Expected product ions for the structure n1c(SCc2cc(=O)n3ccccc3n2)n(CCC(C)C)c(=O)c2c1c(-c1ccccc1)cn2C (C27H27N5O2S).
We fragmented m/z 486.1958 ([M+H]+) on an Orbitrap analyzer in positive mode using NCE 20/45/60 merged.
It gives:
[91.0538,62]  [121.0644,70]  [132.0679,156]  [133.1007,128]  [134.1040,63]  [160.0629,124]  [163.0320,707]  [191.0271,802]  [226.0974,764]  [294.1603,275]  [296.1756,305]  [306.1111,116]  [322.0636,55]  [354.1341,117]  [355.1426,131]  [382.1297,109]  [383.1377,216]  [416.1174,124]  [486.1955,999]
